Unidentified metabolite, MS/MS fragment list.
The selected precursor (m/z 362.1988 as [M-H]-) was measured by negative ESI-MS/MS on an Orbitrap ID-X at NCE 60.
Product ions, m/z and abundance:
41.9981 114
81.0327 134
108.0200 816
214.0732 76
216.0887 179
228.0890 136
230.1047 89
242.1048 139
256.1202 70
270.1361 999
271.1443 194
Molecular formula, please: C21H25N5O
Structural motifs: amide; benzene ring; pyrazole
Any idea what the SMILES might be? Cn1cc(C(=O)Nc2cnn(Cc3ccccc3)c2)c(C2CCCCC2)n1
